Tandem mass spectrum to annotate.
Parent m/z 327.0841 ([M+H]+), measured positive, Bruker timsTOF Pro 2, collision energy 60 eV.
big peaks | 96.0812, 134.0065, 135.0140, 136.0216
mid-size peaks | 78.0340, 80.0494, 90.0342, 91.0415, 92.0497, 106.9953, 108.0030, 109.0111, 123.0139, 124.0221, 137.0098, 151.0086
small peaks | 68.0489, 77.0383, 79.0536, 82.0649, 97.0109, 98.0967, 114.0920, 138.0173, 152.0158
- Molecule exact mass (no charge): 326.0759
- Deduce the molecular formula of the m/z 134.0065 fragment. C7H4NS+
- What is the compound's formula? C14H18N2O3S2
- What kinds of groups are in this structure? methoxy, sulfonamide, pyridine, piperidine, thiophene
- Compound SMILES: COCC1CCCN(S(=O)(=O)c2cnc3ccsc3c2)C1
